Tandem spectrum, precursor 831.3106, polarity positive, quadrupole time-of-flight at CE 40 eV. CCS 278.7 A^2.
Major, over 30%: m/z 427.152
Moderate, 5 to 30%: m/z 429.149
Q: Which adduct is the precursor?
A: [2M+Na]+
Q: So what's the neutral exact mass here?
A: 404.1615
Q: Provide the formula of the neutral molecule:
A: C20H25ClN4O3
Q: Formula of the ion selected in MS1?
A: C40H50Cl2N8NaO6+
Q: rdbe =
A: 10
